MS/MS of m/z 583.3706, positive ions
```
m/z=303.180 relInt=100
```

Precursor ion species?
[2M+Na]+
Top-ranked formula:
C14H24N4O2
Can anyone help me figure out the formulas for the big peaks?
303.180 C14H24N4NaO2+
Instrument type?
Bruker timsTOF Pro 2
Collision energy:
stepped 20/40/60 eV
CCS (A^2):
243.3
